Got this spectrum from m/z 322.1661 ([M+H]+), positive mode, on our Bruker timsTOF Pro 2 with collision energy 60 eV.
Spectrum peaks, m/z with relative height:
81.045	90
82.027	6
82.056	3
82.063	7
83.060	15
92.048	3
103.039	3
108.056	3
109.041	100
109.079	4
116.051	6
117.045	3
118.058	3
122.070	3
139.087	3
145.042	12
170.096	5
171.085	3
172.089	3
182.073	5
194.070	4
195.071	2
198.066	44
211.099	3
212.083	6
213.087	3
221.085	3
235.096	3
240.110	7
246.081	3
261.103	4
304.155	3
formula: C18H19N5O
smiles: Cn1cncc1C(=O)Nc1ccccc1-c1ncc2n1CCCC2
